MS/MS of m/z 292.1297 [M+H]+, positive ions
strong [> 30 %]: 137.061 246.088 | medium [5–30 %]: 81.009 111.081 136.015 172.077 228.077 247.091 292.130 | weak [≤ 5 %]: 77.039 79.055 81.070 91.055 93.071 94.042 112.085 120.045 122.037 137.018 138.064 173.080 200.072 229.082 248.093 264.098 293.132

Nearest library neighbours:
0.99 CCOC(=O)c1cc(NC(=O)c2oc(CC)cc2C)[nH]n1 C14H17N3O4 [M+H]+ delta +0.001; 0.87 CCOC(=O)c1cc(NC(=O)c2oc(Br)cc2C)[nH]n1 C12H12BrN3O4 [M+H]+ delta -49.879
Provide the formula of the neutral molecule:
C14H17N3O4
What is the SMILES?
CCOC(=O)c1cc(NC(=O)c2cc(C)c(CC)o2)[nH]n1
Instrument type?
Bruker timsTOF Pro 2
CE:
stepped 20/40/60 eV
CCS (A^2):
172.7
